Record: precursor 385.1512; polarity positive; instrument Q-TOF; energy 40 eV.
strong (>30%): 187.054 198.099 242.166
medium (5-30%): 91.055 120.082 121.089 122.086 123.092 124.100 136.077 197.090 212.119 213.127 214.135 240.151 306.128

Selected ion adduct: [M+H]+. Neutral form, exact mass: 384.1432. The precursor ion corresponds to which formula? C17H23F2N4O2S+. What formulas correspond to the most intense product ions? 306.128 C15H20N3O2S+; 197.090 C10H11F2N2+; 124.100 C7H12N2+; 123.092 C7H11N2+. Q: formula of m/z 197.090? C10H11F2N2+. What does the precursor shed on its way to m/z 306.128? C2H3F2N. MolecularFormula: C17H22F2N4O2S. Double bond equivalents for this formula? 8. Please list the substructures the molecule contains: tertiary amine; aniline nitrogen; sulfonamide; benzene ring; pyrazole. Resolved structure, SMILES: CCn1nc(C)c(S(=O)(=O)Nc2ccc3c(c2)CN(CC(F)F)C3)c1C.
